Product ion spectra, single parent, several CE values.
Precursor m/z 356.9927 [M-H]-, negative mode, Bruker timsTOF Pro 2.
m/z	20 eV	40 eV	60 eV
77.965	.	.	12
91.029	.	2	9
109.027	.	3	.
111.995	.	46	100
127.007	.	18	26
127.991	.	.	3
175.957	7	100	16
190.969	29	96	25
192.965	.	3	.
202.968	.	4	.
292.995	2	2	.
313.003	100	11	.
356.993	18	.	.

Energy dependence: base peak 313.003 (C10H9ClF3N2O2S-) at low CE -> 111.995 (C5H3ClN-) at high CE.
Fragments	313.003 C10H9ClF3N2O2S-; 190.969 C5H4ClN2O2S-; 175.957 C5H3ClNO2S-; 111.995 C5H3ClN-; 77.965 NO2S-
Formula	C11H10ClF3N2O4S
Smiles	O=C(O)C1CN(S(=O)(=O)c2cncc(Cl)c2)CC1C(F)(F)F
